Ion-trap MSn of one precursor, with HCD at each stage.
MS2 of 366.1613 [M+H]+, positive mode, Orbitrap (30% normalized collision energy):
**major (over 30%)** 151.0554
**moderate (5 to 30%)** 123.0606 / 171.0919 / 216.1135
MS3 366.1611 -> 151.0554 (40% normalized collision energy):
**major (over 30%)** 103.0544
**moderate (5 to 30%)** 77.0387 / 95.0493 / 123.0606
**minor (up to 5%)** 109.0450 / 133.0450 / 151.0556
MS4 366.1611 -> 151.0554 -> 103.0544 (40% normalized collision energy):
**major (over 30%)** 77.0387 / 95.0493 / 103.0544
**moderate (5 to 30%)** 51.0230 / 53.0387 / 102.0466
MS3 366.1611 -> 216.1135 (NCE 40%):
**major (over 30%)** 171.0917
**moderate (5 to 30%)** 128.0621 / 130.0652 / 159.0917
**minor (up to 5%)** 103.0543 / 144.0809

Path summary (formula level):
C21H21FN3O2+ -(C12H13N3O)-> C9H8FO+ -(CHFO)-> C8H7+
C21H21FN3O2+ -(C9H7FO)-> C12H14N3O+
Give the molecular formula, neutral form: C21H20FN3O2. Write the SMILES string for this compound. Cc1nn(CC(=O)NC2CCOc3ccc(F)cc32)cc1-c1ccccc1.
